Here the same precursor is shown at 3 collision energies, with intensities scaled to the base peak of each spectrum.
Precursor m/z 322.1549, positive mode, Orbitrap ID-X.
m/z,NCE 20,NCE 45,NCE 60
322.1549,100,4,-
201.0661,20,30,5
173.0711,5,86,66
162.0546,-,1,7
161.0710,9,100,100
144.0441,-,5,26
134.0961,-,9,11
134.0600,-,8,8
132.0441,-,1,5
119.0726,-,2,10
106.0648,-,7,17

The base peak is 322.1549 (C19H20N3O2+) when the collision energy is low and 161.0710 (C9H9N2O+) when it is high.
Which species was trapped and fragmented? [M+H]+
Annotate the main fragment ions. 201.0661 C11H9N2O2+, 173.0711 C10H9N2O+, 161.0710 C9H9N2O+, 144.0441 C9H6NO+, 134.0961 C9H12N+, 119.0726 C8H9N+, 106.0648 C7H8N+
Best-fit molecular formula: C19H19N3O2
Structure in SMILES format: CCc1ccccc1NC(=O)COc1nc(C)nc2ccccc12
